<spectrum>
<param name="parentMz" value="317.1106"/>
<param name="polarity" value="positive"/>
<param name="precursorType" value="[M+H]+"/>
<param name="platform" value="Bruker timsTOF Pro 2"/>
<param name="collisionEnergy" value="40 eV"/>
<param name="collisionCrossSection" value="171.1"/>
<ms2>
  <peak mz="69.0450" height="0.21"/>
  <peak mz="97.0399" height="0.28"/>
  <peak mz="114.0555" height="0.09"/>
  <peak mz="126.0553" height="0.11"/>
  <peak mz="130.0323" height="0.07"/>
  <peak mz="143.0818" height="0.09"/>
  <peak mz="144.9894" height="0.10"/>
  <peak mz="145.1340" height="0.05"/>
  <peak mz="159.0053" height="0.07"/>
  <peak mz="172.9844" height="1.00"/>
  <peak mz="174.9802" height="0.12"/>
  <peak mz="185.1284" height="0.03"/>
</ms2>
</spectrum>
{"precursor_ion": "C12H21N4O2S2+", "formula": "C12H20N4O2S2", "groups": "amide; thioether", "smiles": "C(C)N(CC(=O)NC(C)C)C(=O)CSc1nnc(C)s1"}
